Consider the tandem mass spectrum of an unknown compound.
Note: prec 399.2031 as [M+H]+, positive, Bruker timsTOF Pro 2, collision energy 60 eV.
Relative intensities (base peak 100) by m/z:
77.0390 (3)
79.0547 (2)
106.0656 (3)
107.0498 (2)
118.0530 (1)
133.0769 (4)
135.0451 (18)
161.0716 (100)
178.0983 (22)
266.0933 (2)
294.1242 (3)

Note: [M+H]+ assumed; M = 399.2031 - 1.0073 = 398.1958 Da.
87 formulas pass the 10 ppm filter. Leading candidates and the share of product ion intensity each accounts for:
C14H26N10O2S -0.7 ppm, 100%
C21H26N4O4 +1.1 ppm, 100%
C19H31N2O5P -3.1 ppm, 100%
C20H31ClN2O4 -3.5 ppm, 100%
Candidate C21H26N4O4 preferred (+1.1 ppm, RDBE 11); candidates such as C14H26N10O2S achieve the same coverage only with more heteroatom kinds.
Main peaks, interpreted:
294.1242 C17H16N3O2+, loss of C4H11NO2
178.0983 C9H12N3O+, loss of C12H15NO3
161.0716 C9H9N2O+, loss of C12H18N2O3
135.0451 C8H7O2+, loss of C13H20N4O2
133.0769 C8H9N2+, loss of C13H18N2O4
Fragment-to-structure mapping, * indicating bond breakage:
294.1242 *C(=O)c1cnn2c1CC(CNC(=O)c1cccc(C)c1*)CC2
161.0716 *CC1CCn2ncc(C(*)=O)c2C1
135.0451 *C(=O)c1cccc(C)c1O
133.0769 *CC1CCn2ncc(*)c2C1
Note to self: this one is Cc1cccc(C(=O)NCC2CCn3ncc(C(=O)N4CCOCC4)c3C2)c1O, C21H26N4O4.
